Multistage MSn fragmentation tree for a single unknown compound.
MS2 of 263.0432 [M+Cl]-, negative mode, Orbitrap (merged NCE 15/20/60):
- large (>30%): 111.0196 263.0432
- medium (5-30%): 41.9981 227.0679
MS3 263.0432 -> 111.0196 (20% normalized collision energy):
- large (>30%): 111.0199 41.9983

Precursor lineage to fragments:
C9H12ClN2O5- -(C5H9ClO3)-> C4H3N2O2-
Write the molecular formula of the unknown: C9H12N2O5. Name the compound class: Pyrimidine nucleosides / Pyrimidine 2-deoxyribonucleosides. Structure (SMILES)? O=c1ccn(C2CC(O)C(CO)O2)c(=O)[nH]1. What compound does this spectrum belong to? 2'-DEOXYURIDINE. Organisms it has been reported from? Homo sapiens, Escherichia coli.
